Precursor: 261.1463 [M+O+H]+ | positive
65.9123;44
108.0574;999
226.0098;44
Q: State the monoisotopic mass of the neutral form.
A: 244.1436
Q: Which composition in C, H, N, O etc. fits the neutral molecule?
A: C12H16N6
Q: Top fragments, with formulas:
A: 108.0574 C5H6N3+
Q: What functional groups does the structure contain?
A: imidazole; pyrimidine
Q: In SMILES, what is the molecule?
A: Cc1cc(N2CCc3c(ncn3C)C2)nc(N)n1
Q: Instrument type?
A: Bruker timsTOF Pro 2
Q: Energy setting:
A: 40 eV
Q: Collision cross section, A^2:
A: 231.1
